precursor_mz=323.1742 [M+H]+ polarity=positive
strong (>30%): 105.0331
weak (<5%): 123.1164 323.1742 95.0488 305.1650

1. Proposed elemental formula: C20H22N2O2
2. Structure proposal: c1(C(=O)N2CC(C)N(C(=O)c3ccccc3)CC2C)ccccc1
3. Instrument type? Orbitrap ID-X
4. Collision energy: NCE 30
